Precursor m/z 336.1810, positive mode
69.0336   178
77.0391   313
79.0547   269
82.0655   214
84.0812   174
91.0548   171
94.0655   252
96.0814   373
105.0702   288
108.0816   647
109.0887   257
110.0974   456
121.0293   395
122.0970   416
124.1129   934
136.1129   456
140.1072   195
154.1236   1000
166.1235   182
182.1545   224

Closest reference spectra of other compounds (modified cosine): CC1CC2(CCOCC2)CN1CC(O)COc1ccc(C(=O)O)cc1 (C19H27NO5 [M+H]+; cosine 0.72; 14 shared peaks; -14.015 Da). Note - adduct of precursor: [M+H]+. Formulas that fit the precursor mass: C19H29NS2 (-1.2 ppm), C18H25NO5 (+1.3 ppm), C11H22F5N5O (-2.2 ppm); 28 CHNOPSFCl formulas within 10 ppm. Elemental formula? C18H25NO5. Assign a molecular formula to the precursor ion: C18H26NO5+. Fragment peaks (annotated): 154.1236 C9H16NO+, 136.1129 C9H14N+, 124.1129 C8H14N+, 122.0970 C8H12N+, 121.0293 C7H5O2+, 110.0974 C7H12N+, 108.0816 C7H10N+, 96.0814 C6H10N+. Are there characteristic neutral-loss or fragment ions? 77.0391 = phenyl. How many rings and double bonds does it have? 7. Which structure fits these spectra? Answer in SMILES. CC1(C)CN(CC(O)COc2ccc(C(=O)O)cc2)C2COCC21. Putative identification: rac-4-{3-[(3aR,6aS)-3,3-dimethyl-hexahydro-1H-furo[3,4-b]pyrrol-1-yl]-2-hydroxypropoxy}benzoic acid. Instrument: Bruker timsTOF Pro 2. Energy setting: 60 eV. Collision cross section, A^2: 182.3.
